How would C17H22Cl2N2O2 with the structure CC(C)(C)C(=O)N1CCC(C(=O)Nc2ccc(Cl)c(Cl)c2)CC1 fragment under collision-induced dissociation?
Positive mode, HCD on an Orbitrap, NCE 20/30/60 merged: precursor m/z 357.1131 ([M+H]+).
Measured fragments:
high (over 30%): 57.0696 [C4H9+],357.1133 [C17H23Cl2N2O2+]
mid (5 to 30%): 273.0560 [C12H15Cl2N2O+],112.0754 [C6H10NO+],255.0452 [C12H13Cl2N2+]
low (up to 5%): 196.1333 [C11H18NO2+],84.0804 [C5H10N+],271.0403 [C12H13Cl2N2O+],228.0344 [C11H12Cl2N+],212.0029 [C10H8Cl2N+]
